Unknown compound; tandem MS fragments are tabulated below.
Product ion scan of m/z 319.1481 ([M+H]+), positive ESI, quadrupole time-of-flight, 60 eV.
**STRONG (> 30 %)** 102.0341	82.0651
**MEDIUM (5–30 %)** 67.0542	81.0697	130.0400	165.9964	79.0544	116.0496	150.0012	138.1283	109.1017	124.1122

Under [M+H]+, neutral M equals 319.1481 - 1.0073 = 318.1408 Da.
Of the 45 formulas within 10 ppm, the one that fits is C17H22N2O2S (+2.0 ppm, RDBE 8).
What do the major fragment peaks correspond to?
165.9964 C7H4NO2S+, loss of C10H19N
150.0012 C7H4NOS+, loss of C10H19NO
102.0341 C7H4N+, loss of C10H19NO2S
82.0651 C5H8N+, loss of C12H15NO2S
81.0697 C6H9+, loss of C11H14N2O2S
79.0544 C6H7+, loss of C11H16N2O2S
67.0542 C5H7+, loss of C12H16N2O2S
Proposed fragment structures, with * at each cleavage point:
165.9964 *S(=O)(=O)c1ccc(C#N)cc1
102.0341 *c1ccc(C#N)cc1
81.0697 *C1CCCCC1*
We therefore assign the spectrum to N#Cc1ccc(S(=O)(=O)CCN2CCC3CCCCC32)cc1, a compound of formula C17H22N2O2S.
